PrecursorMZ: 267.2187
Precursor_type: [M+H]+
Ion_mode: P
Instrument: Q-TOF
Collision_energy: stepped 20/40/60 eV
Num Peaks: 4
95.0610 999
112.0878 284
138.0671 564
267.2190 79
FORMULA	C14H26N4O
GROUPS	urea, imidazole
SMILES	n1(C)ccnc1CNC(=O)NCC(CC)(CC)CC
NAME	3-(2,2-diethylbutyl)-1-[(1-methyl-1H-imidazol-2-yl)methyl]urea
